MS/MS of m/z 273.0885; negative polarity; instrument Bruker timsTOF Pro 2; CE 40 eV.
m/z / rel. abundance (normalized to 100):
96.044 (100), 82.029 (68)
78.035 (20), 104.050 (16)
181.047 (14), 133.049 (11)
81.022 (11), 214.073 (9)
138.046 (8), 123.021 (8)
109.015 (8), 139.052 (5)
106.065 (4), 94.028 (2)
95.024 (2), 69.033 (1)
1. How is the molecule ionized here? [M-H]-
2. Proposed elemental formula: C14H14N2O4
3. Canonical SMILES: Cc1noc(C)c1C(=O)NCc1cccc(C(=O)O)c1
